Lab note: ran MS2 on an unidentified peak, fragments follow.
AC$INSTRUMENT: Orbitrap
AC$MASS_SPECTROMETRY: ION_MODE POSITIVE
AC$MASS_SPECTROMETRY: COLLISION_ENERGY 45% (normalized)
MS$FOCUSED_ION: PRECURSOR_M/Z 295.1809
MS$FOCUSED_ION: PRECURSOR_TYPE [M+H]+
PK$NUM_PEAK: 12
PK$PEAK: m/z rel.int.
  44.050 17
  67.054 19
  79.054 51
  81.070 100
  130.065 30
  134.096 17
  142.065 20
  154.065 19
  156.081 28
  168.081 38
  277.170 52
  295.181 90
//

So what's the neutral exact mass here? 294.1732
Ion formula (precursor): C19H23N2O+
Major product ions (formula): 277.170 C19H21N2+, 168.081 C12H10N+, 156.081 C11H10N+, 154.065 C11H8N+, 142.065 C10H8N+, 130.065 C9H8N+, 81.070 C6H9+, 79.054 C6H7+
State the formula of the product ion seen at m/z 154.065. C11H8N+
Parent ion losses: H2O (water) to 277.170
Which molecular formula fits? C19H22N2O
Index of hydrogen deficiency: 10
What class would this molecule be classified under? Alkaloids and derivatives > Cinchona alkaloids
Which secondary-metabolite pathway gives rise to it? Alkaloids; Tryptophan alkaloids
Structural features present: alcohol, tertiary amine, benzene ring, pyridine, piperidine
Resolved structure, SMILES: C=CC1CN2CCC1CC2C(O)c1ccnc2ccccc12
